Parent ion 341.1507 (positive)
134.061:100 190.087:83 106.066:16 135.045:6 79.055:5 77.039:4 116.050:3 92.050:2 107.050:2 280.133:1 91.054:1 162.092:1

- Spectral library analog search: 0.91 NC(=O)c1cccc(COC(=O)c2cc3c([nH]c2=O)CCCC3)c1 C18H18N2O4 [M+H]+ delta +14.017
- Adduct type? [M+H]+
- What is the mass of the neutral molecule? 340.1423
- Candidate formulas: C19H20N2O4 (+3.3 ppm), C16H21F5O2 (-8.1 ppm), C18H23F2O2P (+9.0 ppm), C16H22ClFN4O (-9.4 ppm); 61 CHNOPSFCl formulas within 10 ppm
- Which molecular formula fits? C19H20N2O4
- For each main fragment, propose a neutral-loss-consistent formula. 190.087 C11H12NO2+, 135.045 C8H7O2+, 134.061 C8H8NO+, 106.066 C7H8N+, 79.055 C6H7+
- Peaks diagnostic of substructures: 77.039 = phenyl
- How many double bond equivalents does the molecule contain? 11
- Compound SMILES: NC(=O)c1cccc(COC(=O)c2cc3c([nH]c2=O)CCCCC3)c1
- Which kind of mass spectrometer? Bruker timsTOF Pro 2
- Collision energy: 40 eV
- Collision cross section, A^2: 183.6
